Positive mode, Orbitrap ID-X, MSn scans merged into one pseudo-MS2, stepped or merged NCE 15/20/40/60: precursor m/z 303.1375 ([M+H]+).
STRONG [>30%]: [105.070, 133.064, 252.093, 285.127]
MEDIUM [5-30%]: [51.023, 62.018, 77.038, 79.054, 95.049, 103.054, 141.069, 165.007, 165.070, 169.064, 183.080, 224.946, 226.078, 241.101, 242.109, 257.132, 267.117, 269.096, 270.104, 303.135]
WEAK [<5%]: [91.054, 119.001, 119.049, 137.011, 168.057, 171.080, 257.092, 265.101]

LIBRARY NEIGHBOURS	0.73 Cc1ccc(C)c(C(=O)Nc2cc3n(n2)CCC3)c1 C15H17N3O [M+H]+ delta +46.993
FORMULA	C21H18O2
PRECURSOR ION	C21H19O2+
FRAGMENTS	285.127 C21H17O+, 183.080 C13H11O+, 141.069 C11H9+, 133.064 C9H9O+, 105.070 C8H9+, 95.049 C6H7O+, 79.054 C6H7+, 77.038 C6H5+
DIAGNOSTIC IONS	77.038 = phenyl
GROUPS	ketone; benzene ring
SMILES	Cc1ccc(C(=O)COc2ccccc2-c2ccccc2)cc1
